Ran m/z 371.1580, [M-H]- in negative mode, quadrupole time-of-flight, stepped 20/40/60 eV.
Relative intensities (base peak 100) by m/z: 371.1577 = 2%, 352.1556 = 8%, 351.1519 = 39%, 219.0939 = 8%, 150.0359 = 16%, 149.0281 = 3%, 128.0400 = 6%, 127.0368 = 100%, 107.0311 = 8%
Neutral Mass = 372.1649
Formula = C21H22F2N2O2
Fragments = 351.1519 C21H20FN2O2-, 219.0939 C12H12FN2O-, 150.0359 C8H5FNO-, 149.0281 C8H4FNO-, 127.0368 C7H5F2-
Neutral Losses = FH (hydrogen fluoride) to 351.1519
Smiles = c1cccc(CCC(=O)N2CCC(NC(=O)Cc3cccc(F)c3F)C2)c1
